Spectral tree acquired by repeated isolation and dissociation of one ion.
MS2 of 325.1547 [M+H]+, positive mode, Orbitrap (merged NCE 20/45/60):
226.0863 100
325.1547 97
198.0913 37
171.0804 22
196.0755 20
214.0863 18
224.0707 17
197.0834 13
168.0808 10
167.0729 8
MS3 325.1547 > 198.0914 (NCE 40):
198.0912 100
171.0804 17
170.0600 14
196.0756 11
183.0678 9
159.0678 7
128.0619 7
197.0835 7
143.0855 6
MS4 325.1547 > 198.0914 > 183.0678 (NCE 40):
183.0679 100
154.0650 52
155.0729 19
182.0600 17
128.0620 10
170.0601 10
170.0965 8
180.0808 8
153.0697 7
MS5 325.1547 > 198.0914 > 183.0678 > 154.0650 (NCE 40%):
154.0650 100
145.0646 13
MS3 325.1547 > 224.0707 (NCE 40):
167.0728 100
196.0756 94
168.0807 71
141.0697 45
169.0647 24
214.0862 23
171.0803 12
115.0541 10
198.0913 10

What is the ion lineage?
C19H21N2O3+ -(C6H9NO2)-> C13H12NO+ -(CH3)-> C12H9NO+ -(CHO)-> C11H8N+
C19H21N2O3+ -(C5H11NO)-> C14H10NO2+
formula: C19H20N2O3
smiles: c1(-c2cncc(C(=O)N3CCCC3CO)c2)ccc2c(c1)CCO2
